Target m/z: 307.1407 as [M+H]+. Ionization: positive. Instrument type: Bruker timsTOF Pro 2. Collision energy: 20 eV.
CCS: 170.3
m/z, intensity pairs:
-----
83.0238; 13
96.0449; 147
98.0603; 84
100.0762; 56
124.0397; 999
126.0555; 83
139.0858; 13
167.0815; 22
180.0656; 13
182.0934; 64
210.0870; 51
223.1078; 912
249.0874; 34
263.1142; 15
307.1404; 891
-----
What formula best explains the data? C14H18N4O4. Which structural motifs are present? amide, morpholine. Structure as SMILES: Cc1noc(C2C(C)OCCN2C(=O)c2oc(C)nc2C)n1. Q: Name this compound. (2R,3S)-4-(2,4-dimethyl-1,3-oxazole-5-carbonyl)-2-methyl-3-(3-methyl-1,2,4-oxadiazol-5-yl)morpholine.
